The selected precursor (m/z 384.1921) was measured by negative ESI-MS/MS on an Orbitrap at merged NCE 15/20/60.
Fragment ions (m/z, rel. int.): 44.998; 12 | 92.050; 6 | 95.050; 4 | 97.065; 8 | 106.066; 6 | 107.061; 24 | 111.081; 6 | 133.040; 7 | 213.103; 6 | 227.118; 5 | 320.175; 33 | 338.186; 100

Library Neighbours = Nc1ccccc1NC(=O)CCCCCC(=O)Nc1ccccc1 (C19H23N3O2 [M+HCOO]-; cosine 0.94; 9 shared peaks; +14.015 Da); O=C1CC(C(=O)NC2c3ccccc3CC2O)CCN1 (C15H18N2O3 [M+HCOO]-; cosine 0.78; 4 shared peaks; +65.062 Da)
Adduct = [M+HCOO]-
Neutral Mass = 339.1947
Candidate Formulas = C17H29ClF3N (-0.5 ppm), C20H25N3O2 (-2.3 ppm), C13H25N9S (-4.3 ppm); 14 CHNOPSFCl formulas within 5 ppm
Formula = C20H25N3O2
Fragments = 338.186 C20H24N3O2-; 320.175 C20H22N3O-; 107.061 C6H7N2-
